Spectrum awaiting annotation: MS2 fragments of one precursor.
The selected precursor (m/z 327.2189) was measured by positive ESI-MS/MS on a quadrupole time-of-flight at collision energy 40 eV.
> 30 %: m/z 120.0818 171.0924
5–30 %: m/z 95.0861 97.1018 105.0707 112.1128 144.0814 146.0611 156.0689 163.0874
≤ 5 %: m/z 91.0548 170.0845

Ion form [M+H]+; neutral M computed as 327.2189 - 1.0073 = 326.2116.
Filtering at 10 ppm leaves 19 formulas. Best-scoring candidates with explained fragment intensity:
C16H27FN4O2 -0.6 ppm, 55%
C17H31N2O2P -2.1 ppm, 55%
C19H26N4O +2.9 ppm, 100%
C16H30N4OS -7.4 ppm, 55%
C12H23FN10 +7.7 ppm, 53%
Formula C19H26N4O matches the most product ion signal (+2.9 ppm, 9 rings plus double bonds).
The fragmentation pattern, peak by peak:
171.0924 C11H11N2+, loss of C8H16N2O
163.0874 C9H11N2O+, loss of C10H16N2
146.0611 C9H8NO+, loss of C10H19N3
120.0818 C8H10N+, loss of C11H17N3O
112.1128 C7H14N+, loss of C12H13N3O
Proposed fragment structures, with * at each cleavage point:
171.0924 *Cc1cccc(Cn2cccn2)c1
163.0874 *Cc1cccc(CNC(=O)N*)c1
146.0611 *Cc1cccc(CNC(*)=O)c1
120.0818 *Cc1cccc(CN*)c1
The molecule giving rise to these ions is CC1(C)CCCC1NC(=O)NCc1cccc(Cn2cccn2)c1 (C19H26N4O).
